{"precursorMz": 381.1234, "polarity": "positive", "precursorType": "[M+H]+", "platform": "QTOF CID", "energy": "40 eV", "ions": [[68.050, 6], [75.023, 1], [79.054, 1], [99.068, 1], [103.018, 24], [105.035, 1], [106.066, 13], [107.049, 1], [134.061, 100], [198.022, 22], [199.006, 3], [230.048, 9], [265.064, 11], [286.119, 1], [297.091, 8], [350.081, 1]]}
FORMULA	C16H20N4O5S
RDBE	9
GROUPS	amide, methoxy, sulfonamide, benzene ring, pyrrolidine
SMILES	C1C(OC)CC(c2nc(C)no2)N1S(=O)(=O)c1ccc(C(=O)NC)cc1
NAME	4-{[(2R,4S)-4-methoxy-2-(3-methyl-1,2,4-oxadiazol-5-yl)pyrrolidin-1-yl]sulfonyl}-N-methylbenzamide
